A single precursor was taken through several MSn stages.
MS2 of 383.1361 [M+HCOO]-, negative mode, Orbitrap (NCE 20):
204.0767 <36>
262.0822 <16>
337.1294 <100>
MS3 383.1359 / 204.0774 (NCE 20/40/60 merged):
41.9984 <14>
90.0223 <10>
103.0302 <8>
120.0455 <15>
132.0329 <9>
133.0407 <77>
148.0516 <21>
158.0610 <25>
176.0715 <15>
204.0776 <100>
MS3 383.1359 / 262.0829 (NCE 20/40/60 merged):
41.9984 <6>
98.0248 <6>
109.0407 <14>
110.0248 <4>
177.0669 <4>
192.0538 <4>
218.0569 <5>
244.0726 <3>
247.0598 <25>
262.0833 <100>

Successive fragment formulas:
C19H19N4O5-, minus C9H9NO3 gives C10H10N3O2-
formula: C18H18N4O3
name: 2-[5-(5-ETHYL-1,3,4-OXADIAZOL-2-YL)-2-OXO-1,2-DIHYDROPYRIDIN-1-YL]-N-(4-METHYLPHENYL)ACETAMIDE
smiles: CCc1nnc(-c2ccc(=O)n(CC(=O)Nc3ccc(C)cc3)c2)o1
